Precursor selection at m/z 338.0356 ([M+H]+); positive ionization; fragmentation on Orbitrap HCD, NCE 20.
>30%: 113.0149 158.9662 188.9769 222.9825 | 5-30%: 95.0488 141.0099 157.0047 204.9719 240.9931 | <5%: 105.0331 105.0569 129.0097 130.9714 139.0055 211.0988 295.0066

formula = C14H12ClN3O3S
smiles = COc1ccc(Cl)cc1S(=O)(=O)n1nnc2cc(C)ccc21
